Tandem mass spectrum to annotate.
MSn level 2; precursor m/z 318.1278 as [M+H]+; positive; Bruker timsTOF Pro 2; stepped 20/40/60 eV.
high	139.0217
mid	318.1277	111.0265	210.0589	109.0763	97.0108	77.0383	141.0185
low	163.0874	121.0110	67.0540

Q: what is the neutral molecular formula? C16H19N3O2S. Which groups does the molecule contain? amide; pyridine; thiophene. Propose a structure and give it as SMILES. CCc1ccsc1C(=O)NCCC(=O)NCc1ccncc1. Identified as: 3-[(3-ethylthiophen-2-yl)formamido]-N-[(pyridin-4-yl)methyl]propanamide.
